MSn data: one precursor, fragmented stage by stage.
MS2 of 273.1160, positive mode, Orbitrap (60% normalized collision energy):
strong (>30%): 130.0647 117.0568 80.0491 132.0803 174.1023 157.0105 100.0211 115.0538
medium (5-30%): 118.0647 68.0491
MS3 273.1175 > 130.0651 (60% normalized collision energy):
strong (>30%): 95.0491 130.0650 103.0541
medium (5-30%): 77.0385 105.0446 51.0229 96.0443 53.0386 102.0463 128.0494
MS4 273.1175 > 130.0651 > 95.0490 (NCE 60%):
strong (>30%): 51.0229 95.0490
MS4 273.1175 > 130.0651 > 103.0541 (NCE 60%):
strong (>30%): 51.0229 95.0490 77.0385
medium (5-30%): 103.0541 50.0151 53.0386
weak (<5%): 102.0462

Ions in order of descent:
C14H17N4S+ -(C5H9N3S)-> C9H8N+ -(CHN)-> C8H7+
{"adduct": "[M+H]+", "formula": "C14H16N4S", "smiles": "c1cncc(C2CCCN2c2nc(C3CC3)ns2)c1"}
